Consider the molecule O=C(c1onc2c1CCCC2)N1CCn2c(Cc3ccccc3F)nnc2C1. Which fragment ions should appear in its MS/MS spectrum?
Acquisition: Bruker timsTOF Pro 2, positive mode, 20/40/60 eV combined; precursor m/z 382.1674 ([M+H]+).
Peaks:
382.168 Th / 1000 C20H21FN5O2+; 109.045 Th / 180 C7H6F+; 190.078 Th / 123 C10H9FN3+; 231.105 Th / 115 C12H12FN4+; 204.094 Th / 76 C11H11FN3+; 150.056 Th / 65 C8H8NO2+; 205.101 Th / 64; 136.057 Th / 58; 165.103 Th / 57; 233.120 Th / 56 C12H14FN4+; 193.098 Th / 46 C10H13N2O2+; 354.173 Th / 45 C19H21FN5O+; 122.059 Th / 27; 124.076 Th / 23
CCS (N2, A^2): 195.4
